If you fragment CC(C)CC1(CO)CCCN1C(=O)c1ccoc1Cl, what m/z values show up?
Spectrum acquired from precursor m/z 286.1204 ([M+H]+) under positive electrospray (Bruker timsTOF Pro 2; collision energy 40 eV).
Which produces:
72.9845 2 C3H2Cl+
81.0703 7 C6H9+
86.9634 5
123.1167 2 C9H15+
128.9743 100 C5H2ClO2+
